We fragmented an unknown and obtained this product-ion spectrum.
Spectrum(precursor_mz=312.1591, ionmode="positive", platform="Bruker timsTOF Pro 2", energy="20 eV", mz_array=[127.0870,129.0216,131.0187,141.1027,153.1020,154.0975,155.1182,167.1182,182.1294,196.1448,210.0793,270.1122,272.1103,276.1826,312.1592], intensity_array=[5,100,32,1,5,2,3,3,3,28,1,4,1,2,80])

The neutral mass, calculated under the [M+H]+ assumption, is 312.1591 - 1.0073 = 311.1518 Da.
Formula: C14H22ClN5O, +1.7 ppm, RDBE 6 (one of 30 candidates at 10 ppm).
Observed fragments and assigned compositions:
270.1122 C11H17ClN5O+, loss of propene (C3H6)
196.1448 C10H18N3O+, loss of C4H5ClN2
167.1182 C9H15N2O+, loss of C5H8ClN3
153.1020 C8H13N2O+, loss of C6H10ClN3
129.0216 C5H6ClN2+, loss of C9H17N3O
127.0870 C6H11N2O+, loss of C8H12ClN3
The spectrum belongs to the C14H22ClN5O compound CC(C)N1C(=O)NC2CN(Cc3c(Cl)cnn3C)CCC21.
